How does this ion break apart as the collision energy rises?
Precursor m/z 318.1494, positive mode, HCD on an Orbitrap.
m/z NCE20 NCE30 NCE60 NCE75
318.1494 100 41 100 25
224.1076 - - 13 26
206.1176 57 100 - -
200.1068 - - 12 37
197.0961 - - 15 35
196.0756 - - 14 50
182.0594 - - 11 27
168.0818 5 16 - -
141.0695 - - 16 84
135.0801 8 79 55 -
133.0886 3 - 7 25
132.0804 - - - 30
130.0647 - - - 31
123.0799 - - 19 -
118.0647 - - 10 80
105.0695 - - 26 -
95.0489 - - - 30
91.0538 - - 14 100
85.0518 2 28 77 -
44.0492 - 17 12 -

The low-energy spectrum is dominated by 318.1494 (C18H21FNO3+), the high-energy spectrum by 91.0538 (C7H7+).
By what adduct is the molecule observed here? [M+H]+
Note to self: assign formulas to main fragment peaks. 206.1176 C12H16NO2+; 168.0818 C9H11FNO+; 135.0801 C9H11O+; 133.0886 C9H11N+; 132.0804 C9H10N+; 130.0647 C9H8N+; 123.0799 C8H11O+; 118.0647 C8H8N+
Which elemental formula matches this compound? C18H20FNO3
Connectivity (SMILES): Cc1cc(C)cc(OCC(=O)NCCOc2ccc(F)cc2)c1
